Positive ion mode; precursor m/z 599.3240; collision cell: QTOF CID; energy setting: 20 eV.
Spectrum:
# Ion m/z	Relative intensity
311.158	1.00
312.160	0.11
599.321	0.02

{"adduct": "[2M+Na]+", "formula": "C13H24N2O5", "fragments": "311.158 C13H24N2NaO5+"}
